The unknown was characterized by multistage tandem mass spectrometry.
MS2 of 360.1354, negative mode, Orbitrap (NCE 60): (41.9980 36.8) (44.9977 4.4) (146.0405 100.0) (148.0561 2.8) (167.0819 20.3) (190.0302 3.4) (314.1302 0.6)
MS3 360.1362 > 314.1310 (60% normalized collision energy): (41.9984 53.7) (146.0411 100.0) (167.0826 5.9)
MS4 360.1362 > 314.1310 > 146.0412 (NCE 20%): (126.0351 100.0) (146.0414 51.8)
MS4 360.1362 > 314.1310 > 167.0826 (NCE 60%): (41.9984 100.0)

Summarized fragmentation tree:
C18H19FN3O4- -(CH2O2)-> C17H17FN3O2- -(C8H12N2O2)-> C9H5FN-
C18H19FN3O4- -(CH2O2)-> C17H17FN3O2- -(C9H6FN)-> C8H11N2O2-
Which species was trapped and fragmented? [M+HCOO]-
Neutral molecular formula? C17H18FN3O2
2D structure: NC(=O)C1(NC(=O)c2cnc3ccc(F)cc3c2)CCCCC1
